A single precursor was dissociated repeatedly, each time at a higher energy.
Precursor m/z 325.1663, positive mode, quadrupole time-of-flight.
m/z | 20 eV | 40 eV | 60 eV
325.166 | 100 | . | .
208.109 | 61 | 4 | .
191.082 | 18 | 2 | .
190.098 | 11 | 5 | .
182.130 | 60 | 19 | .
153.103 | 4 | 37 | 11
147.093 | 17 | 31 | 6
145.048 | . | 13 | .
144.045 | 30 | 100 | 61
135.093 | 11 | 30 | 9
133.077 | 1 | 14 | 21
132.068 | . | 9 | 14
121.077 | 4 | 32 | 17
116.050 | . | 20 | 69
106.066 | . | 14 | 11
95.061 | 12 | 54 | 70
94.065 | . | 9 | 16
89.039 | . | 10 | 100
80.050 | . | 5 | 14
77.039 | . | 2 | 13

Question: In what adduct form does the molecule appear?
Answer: [M+H]+
Question: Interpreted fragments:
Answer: 208.109 C10H14N3O2+, 191.082 C10H11N2O2+, 190.098 C10H12N3O+, 182.130 C9H16N3O+, 153.103 C8H13N2O+, 147.093 C9H11N2+, 144.045 C9H6NO+, 135.093 C8H11N2+
Question: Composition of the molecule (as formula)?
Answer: C18H20N4O2
Question: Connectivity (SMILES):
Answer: Cn1cc(C2CN(C(=O)c3cc4ccccc4[nH]3)CC2CO)cn1
